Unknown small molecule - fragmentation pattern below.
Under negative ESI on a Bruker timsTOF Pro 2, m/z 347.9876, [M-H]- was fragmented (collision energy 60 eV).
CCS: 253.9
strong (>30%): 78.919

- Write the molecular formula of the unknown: C15H12BrNO4
- SMILES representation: O=C(O)C1Cc2ccccc2CN1C(=O)c1coc(Br)c1
